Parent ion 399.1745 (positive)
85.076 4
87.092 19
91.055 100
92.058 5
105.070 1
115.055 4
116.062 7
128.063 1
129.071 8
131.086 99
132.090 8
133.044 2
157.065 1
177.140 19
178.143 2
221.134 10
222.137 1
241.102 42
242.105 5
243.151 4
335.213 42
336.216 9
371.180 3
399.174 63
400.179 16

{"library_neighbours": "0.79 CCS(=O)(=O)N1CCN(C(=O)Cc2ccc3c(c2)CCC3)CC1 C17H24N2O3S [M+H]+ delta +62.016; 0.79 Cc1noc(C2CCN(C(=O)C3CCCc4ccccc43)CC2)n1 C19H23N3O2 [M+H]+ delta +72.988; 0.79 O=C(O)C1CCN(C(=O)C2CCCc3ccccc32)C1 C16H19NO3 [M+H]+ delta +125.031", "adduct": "[M+H]+", "formula": "C22H26N2O3S", "fragments": "131.086 C10H11+; 91.055 C7H7+; 87.092 C4H11N2+", "smiles": "O=C(Cc1ccc2c(c1)CCC2)N1CCN(S(=O)(=O)Cc2ccccc2)CC1", "instrument": "Bruker timsTOF Pro 2", "collision_energy": "stepped 20/40/60 eV", "ccs": "197.6"}
